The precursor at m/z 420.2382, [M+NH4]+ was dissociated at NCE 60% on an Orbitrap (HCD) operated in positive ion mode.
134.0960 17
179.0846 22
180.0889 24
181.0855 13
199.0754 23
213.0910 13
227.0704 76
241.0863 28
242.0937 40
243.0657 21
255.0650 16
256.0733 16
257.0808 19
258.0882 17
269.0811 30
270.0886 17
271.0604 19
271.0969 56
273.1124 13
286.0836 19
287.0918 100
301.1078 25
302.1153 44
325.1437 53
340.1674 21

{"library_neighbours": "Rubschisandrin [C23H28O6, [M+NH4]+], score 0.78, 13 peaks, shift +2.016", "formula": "C23H30O6", "precursor_ion": "C23H34NO6+", "fragments": "325.1437 C20H21O4+; 287.0918 C16H15O5+; 271.0969 C16H15O4+", "class": "Tannins / Hydrolyzable tannins", "name": "Schisanhenol", "smiles": "COc1cc2c(c(O)c1OC)-c1c(cc(OC)c(OC)c1OC)CC(C)C(C)C2", "main_genus": "Schisandra"}
